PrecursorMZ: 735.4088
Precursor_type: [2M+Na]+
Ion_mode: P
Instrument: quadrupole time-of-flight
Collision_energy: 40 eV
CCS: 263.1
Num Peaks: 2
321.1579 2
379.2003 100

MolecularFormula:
C21H28N2O3
Can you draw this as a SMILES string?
CC(C)c1oc(C2CCCN2C(=O)CC(C)(C)O)nc1-c1ccccc1
